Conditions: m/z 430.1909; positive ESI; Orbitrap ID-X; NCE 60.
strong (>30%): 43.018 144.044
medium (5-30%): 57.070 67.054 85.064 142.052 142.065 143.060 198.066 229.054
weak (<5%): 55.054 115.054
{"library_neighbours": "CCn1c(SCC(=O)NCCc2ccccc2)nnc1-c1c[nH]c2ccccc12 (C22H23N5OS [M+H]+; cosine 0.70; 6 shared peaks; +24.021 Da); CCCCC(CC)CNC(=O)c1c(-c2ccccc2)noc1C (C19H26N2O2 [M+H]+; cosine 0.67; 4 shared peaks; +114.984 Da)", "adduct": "[M+H]+", "formula": "C21H27N5O3S", "precursor_ion": "C21H28N5O3S+", "fragments": "229.054 C11H9N4S+; 85.064 C5H9O+; 67.054 C5H7+; 57.070 C4H9+; 43.018 C2H3O+", "smiles": "COCCCNC(=O)CSc1nnc(-c2c[nH]c3ccccc23)n1CC1CCCO1"}
